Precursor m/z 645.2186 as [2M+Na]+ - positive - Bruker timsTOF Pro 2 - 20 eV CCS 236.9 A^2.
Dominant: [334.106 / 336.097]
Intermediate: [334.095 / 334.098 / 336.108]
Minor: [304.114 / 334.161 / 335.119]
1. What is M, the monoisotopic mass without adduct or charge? 311.1149
2. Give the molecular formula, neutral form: C13H18ClN5O2
